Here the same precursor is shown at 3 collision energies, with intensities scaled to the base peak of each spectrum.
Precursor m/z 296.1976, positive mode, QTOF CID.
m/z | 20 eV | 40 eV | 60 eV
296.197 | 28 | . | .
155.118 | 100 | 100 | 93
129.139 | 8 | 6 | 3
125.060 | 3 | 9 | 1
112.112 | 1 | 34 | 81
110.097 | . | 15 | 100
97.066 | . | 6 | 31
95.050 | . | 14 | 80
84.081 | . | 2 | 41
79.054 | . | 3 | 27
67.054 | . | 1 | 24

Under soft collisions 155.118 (C8H15N2O+) leads; under hard collisions 110.097 (C7H12N+) leads.
adduct: [M+H]+
fragments: 155.118 C8H15N2O+, 112.112 C7H14N+, 110.097 C7H12N+, 97.066 C6H9O+, 95.050 C6H7O+, 84.081 C5H10N+, 79.054 C6H7+, 67.054 C5H7+
formula: C15H25N3O3
smiles: c1ccoc1C(COC)NC(=O)NCC1CCCN(C)C1
